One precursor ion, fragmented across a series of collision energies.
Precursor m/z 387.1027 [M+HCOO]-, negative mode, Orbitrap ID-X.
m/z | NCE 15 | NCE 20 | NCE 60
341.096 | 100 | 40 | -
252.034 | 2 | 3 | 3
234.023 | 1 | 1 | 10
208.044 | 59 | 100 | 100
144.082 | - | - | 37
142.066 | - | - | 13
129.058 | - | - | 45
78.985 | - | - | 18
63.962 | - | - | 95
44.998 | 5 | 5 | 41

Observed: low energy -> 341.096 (C18H17N2O3S-) base peak; high energy -> 208.044 (C10H10NO2S-) base peak.
Assign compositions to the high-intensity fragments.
341.096 C18H17N2O3S-; 208.044 C10H10NO2S-; 129.058 C9H7N-; 78.985 CH3O2S-; 63.962 O2S-
Anyone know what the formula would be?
C18H18N2O3S
Output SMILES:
Cc1ccc(NC(=O)CS(=O)(=O)c2cn(C)c3ccccc23)cc1
